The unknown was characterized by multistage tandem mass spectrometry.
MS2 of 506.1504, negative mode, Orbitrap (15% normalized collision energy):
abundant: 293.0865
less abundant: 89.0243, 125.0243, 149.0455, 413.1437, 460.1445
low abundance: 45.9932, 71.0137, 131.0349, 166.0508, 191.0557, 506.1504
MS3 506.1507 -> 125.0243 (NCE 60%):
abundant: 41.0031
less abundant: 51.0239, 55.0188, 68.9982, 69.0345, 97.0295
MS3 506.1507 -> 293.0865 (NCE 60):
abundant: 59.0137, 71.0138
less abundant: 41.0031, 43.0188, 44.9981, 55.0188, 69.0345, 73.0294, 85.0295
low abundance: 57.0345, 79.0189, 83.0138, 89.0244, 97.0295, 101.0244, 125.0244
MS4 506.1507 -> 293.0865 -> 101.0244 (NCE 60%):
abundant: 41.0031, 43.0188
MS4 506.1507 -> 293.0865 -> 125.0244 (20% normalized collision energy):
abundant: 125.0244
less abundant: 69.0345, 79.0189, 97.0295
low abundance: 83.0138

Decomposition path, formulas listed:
C20H28NO14- -(C14H23NO11)-> C6H5O3-
C20H28NO14- -(C9H11NO5)-> C11H17O9- -(C7H12O6)-> C4H5O3-
C20H28NO14- -(C9H11NO5)-> C11H17O9- -(C5H12O6)-> C6H5O3-
Question: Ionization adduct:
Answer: [M+HCOO]-
Question: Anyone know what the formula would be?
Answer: C19H27NO12
Question: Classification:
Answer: Carbohydrates and carbohydrate conjugates
Question: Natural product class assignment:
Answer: Shikimates and Phenylpropanoids; Phenylethanoids (C6-C2); Phenylethanoids
Question: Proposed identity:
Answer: Thalictricoside
Question: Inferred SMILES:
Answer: O=[N+]([O-])CCc1ccc(OC2OC(COC3OCC(O)C(O)C3O)C(O)C(O)C2O)cc1
Question: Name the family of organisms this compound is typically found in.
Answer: Alismataceae
